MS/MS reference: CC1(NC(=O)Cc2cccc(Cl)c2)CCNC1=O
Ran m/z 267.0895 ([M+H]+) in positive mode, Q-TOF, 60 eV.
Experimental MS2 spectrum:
strong (>30%): 125.0157 89.0384 98.0601
medium (5-30%): 98.9995 90.0457 70.0652
CCS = 158.6
